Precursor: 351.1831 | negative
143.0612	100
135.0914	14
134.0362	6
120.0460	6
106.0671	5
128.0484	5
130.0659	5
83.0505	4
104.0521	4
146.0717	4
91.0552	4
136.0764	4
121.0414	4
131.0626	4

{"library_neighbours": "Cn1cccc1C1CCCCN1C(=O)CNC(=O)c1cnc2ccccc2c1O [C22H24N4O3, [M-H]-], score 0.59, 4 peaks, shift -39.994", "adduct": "[M-H]-", "candidate_formulas": "C17H33FO2S2 (-0.6 ppm), C20H24N4O2 (+1.3 ppm), C15H25ClN8 (+3.7 ppm); 40 CHNOPSFCl formulas within 10 ppm", "formula": "C20H24N4O2", "precursor_ion": "C20H23N4O2-", "fragments": "143.0612 C9H7N2-, 130.0659 C9H8N-, 120.0460 C7H6NO-, 106.0671 C7H8N-, 83.0505 C5H7O-", "smiles": "Cn1cc(C2OCCCC2CNc2nc3ccccc3cc2CO)cn1", "name": "[2-({[(2R,3S)-2-(1-methyl-1H-pyrazol-4-yl)oxan-3-yl]methyl}amino)quinolin-3-yl]methanol", "instrument": "Bruker timsTOF Pro 2", "collision_energy": "60 eV", "ccs": "198.6"}
